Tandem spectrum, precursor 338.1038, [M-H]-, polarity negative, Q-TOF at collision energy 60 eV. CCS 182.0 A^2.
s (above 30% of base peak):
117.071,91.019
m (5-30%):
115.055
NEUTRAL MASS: 339.1107
FORMULA: C19H17NO5
FRAGMENTS: 117.071 C9H9-, 115.055 C9H7-, 91.019 C6H3O-
RDBE: 12
SMILES: O=C(O)C1CN(C(=O)c2cccc3c2OCO3)CC1c1ccccc1
